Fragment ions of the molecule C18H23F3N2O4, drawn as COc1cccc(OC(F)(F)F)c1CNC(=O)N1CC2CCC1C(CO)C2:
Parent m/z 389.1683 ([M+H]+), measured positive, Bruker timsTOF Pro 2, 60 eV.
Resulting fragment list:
77.0385 : 21; 79.0541 : 69; 83.0290 : 16; 91.0545 : 44; 93.0702 : 12; 105.0701 : 25; 107.0859 : 30; 109.0450 : 100
CCS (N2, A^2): 184.8
